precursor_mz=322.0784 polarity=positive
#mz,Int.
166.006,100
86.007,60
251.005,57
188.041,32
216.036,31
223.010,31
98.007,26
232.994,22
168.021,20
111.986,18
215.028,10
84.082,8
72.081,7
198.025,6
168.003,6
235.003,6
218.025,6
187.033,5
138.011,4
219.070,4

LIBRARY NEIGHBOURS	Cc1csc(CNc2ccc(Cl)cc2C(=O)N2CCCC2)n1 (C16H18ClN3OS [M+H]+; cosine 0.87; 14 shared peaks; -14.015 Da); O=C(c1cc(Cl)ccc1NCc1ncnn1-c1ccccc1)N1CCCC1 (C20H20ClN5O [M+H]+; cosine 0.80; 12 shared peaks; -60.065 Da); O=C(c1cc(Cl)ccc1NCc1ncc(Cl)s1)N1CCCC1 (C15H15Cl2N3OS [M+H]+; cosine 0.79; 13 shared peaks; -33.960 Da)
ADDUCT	[M+H]+
CANDIDATE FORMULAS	C18H9F2N3O (-0.8 ppm), C10H19ClF2NO4P (+0.9 ppm), C15H16ClN3OS (+2.7 ppm), C10H18F3NO3S2 (+9.7 ppm); 74 CHNOPSFCl formulas within 10 ppm
FORMULA	C15H16ClN3OS
SMILES	O=C(c1cc(Cl)ccc1NCc1nccs1)N1CCCC1
NAME	4-chloro-2-(pyrrolidine-1-carbonyl)-N-[(1,3-thiazol-2-yl)methyl]aniline
INSTRUMENT	Bruker timsTOF Pro 2
COLLISION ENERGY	40 eV
CCS	173.3
